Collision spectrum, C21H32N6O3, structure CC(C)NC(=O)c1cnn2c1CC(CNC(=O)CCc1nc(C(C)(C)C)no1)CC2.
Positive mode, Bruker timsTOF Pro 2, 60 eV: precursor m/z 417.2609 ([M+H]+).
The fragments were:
161.072 100 C9H9N2O+
214.098 22 C12H12N3O+
158.072 22 C9H8N3+
242.093 20 C13H12N3O2+
135.092 13 C8H11N2+
260.104 9
133.077 9 C8H9N2+
186.103 9 C11H12N3+
186.069 7 C10H8N3O+
216.113 6 C12H14N3O+
178.098 6 C9H12N3O+
106.066 6 C7H8N+
CCS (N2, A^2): 200.1
